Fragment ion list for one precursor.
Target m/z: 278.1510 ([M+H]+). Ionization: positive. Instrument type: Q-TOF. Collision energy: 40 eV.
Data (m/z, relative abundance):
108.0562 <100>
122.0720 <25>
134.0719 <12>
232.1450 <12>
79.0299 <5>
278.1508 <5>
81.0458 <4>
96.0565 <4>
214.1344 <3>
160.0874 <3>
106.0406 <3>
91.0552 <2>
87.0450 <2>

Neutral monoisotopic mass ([M+H]+): 278.1510 - 1.0073 = 277.1437 Da
Formula: C14H19N3O3, +3.9 ppm, RDBE 7 (one of 12 candidates at 10 ppm).
Going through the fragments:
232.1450 C13H18N3O+, loss of formic acid (or H2O + CO) (CH2O2)
134.0719 C7H8N3+, loss of C7H12O3
122.0720 C6H8N3+, loss of C8H12O3
108.0562 C5H6N3+, loss of C9H14O3
96.0565 C4H6N3+, loss of C10H14O3
81.0458 C4H5N2+, loss of C10H15NO3
79.0299 C4H3N2+, loss of C10H17NO3
Bond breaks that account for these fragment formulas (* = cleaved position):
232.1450 *C1CCC(C2CCN(c3ncccn3)CC2)O1
96.0565 *N(*)c1ncccn1
81.0458 *c1ncccn1
79.0299 *c1ncccn1
Answer: (2R,5S)-5-[1-(pyrimidin-2-yl)piperidin-4-yl]oxolane-2-carboxylic acid; C14H19N3O3; O=C(O)C1CCC(C2CCN(c3ncccn3)CC2)O1
